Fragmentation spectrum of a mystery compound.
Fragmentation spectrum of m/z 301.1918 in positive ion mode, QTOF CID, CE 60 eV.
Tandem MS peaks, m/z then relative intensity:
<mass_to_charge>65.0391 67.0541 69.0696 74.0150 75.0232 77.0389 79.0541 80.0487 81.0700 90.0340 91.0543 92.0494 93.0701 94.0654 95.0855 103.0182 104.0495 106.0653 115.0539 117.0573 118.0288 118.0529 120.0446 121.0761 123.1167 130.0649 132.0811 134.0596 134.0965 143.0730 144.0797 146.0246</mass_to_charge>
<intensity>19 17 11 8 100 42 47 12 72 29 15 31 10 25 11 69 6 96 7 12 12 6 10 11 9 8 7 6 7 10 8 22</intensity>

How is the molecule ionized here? [M+H]+
Molecular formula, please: C18H24N2O2
Top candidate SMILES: CNC(=O)c1cccc(NC(=O)C2C(C=C(C)C)C2(C)C)c1
Which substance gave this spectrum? 3-[2,2-dimethyl-3-(2-methylprop-1-en-1-yl)cyclopropaneamido]-N-methylbenzamide
